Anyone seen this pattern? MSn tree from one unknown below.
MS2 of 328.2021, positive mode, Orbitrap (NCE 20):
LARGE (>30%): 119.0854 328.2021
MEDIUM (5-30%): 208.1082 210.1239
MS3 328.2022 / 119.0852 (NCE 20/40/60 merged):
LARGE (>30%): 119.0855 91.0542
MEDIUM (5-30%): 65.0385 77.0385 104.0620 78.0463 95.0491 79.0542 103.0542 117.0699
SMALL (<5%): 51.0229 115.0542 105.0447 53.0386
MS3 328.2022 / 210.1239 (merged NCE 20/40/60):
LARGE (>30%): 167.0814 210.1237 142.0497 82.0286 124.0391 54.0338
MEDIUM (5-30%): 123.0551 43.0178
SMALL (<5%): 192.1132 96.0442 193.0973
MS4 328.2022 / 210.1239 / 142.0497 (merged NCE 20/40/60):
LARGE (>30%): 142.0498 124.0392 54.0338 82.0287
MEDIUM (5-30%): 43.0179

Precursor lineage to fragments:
C19H26N3O2+, minus C10H15N3O2 gives C9H11+
C19H26N3O2+, minus C9H10 gives C10H16N3O2+
{"adduct": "[M+H]+", "formula": "C19H25N3O2", "name": "1-(2,5-DIMETHYL-1,3-OXAZOLE-4-CARBONYL)-4-[(3,4-DIMETHYLPHENYL)METHYL]PIPERAZINE", "smiles": "Cc1nc(C(=O)N2CCN(Cc3ccc(C)c(C)c3)CC2)c(C)o1"}
